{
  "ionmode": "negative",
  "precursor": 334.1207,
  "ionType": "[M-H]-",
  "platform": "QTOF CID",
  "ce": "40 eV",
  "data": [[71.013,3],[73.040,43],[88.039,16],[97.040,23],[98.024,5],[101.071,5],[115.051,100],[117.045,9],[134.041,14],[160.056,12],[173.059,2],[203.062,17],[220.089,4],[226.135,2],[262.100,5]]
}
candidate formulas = C16H18FN3O4 (-0.5 ppm), C17H19F2N3S (+3.6 ppm), C12H14FN9O2 (+7.5 ppm), C12H24ClF2NO5 (-9.3 ppm); 59 CHNOPSFCl formulas within 10 ppm
formula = C16H18FN3O4
groups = carboxylic acid, amide, benzene ring, indole, aryl fluoride
smiles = c12cc(F)ccc1c(CC(NC(C)=O)C(=O)NCCC(=O)O)c[nH]2
